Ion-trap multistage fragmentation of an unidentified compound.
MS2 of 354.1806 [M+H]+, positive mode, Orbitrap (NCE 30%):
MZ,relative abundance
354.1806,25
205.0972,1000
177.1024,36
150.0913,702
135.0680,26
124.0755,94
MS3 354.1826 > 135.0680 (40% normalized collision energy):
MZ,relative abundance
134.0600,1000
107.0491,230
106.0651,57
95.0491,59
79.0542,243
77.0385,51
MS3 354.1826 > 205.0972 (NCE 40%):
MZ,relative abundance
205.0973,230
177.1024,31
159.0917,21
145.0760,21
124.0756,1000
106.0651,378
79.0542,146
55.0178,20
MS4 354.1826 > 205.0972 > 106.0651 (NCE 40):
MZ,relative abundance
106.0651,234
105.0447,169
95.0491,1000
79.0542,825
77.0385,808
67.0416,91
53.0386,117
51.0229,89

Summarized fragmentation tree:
C20H24N3O3+ -(C12H15N2O2)-> C8H9NO+
C20H24N3O3+ -(C9H11NO)-> C11H13N2O2+ -(C4H5NO2)-> C7H8N+
{"formula": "C20H23N3O3", "smiles": "COc1ccc(C)cc1N1CC(C(=O)NCc2cccc(C)n2)CC1=O"}
